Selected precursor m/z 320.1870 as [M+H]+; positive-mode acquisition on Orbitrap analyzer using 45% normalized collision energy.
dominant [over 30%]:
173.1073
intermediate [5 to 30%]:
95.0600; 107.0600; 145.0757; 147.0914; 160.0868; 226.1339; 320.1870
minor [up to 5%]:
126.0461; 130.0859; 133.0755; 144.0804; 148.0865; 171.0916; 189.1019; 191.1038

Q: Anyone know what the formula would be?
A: C19H21N5
Q: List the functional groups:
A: aniline nitrogen; benzene ring; pyridine; pyrrolidine; imidazole
Q: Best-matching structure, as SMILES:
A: Cn1c(N2CCC3CN(c4ccccn4)CC32)nc2ccccc21
